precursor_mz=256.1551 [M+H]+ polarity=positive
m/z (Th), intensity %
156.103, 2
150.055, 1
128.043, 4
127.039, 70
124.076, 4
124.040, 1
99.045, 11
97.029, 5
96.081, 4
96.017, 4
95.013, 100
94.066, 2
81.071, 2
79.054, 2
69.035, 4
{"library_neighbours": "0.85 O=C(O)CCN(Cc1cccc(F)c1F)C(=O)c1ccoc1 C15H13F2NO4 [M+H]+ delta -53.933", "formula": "C13H21NO4", "groups": "ester, amide, methoxy, piperidine", "smiles": "COC(=O)C1(C(=O)N2CCC(C)C(OC)C2)CC1", "instrument": "Bruker timsTOF Pro 2", "collision_energy": "40 eV", "ccs": "155.6"}
